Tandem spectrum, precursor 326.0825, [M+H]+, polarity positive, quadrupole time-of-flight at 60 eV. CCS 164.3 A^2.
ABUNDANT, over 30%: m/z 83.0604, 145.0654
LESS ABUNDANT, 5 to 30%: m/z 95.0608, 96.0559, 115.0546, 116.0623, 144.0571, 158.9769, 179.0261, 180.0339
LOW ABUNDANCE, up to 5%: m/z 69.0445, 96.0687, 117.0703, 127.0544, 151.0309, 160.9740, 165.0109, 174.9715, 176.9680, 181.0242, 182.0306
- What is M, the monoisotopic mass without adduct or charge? 325.0749
- Precursor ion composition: C15H18Cl2N3O+
- What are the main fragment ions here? 158.9769 C7H5Cl2+; 145.0654 C10H9O+; 96.0559 C4H6N3+; 95.0608 C5H7N2+; 83.0604 C4H7N2+
- Which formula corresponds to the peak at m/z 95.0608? C5H7N2+
- What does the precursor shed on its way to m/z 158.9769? C8H13N3O
- Elemental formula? C15H17Cl2N3O
- From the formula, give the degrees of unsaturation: 8
- Detected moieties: secondary amine, benzene ring, imidazole, aryl chloride
- In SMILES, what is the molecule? Cn1cncc1CNC1CCCOc2c1ccc(Cl)c2Cl
